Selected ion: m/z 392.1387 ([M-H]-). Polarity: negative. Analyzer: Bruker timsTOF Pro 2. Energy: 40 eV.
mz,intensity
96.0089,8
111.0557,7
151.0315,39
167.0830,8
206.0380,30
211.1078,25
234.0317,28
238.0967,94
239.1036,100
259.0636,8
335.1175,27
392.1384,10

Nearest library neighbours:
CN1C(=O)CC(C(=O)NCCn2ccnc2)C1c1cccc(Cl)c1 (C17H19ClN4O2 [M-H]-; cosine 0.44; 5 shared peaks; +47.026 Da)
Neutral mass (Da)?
393.1455
Formula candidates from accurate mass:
C18H24FN5S2 (+0.7 ppm), C19H24ClN3O4 (+1.1 ppm), C17H23N5O4S (-2.8 ppm), C23H24NO3P (-8.7 ppm); 122 CHNOPSFCl formulas within 10 ppm
What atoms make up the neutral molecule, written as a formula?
C19H24ClN3O4
Which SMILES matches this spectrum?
CCOC(=O)N1CCC(NC(=O)C2CC(=O)N(C)C2c2cccc(Cl)c2)C1
